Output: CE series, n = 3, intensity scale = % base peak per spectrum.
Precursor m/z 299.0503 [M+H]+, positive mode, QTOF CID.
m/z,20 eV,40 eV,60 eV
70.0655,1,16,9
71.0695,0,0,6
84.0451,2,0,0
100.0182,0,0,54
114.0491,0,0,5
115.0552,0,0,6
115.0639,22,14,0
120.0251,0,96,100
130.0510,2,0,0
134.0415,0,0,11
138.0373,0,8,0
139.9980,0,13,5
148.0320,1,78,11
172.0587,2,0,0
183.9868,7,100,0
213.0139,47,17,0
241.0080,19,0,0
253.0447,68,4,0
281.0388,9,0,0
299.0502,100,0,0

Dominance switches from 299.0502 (C12H12FN2O4S+) to 120.0251 (C7H3FN+) across the collision energy range.
1. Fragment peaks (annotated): 253.0447 C11H10FN2O2S+; 241.0080 C9H6FN2O3S+; 213.0139 C8H6FN2O2S+; 183.9868 C7H3FNO2S+; 120.0251 C7H3FN+; 100.0182 C7H2N+; 70.0655 C4H8N+
2. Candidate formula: C12H11FN2O4S
3. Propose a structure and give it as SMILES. C=CCN(CC(=O)O)S(=O)(=O)c1cccc(F)c1C#N
